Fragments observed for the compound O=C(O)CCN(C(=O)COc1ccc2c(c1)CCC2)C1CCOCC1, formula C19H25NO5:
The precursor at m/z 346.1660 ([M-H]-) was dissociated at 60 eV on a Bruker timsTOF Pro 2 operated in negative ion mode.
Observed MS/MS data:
130.043 [51] = C9H6O-
131.050 [201] = C9H7O-
133.066 [1000] = C9H9O-
158.098 [166] = C11H12N-
CCS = 190.3
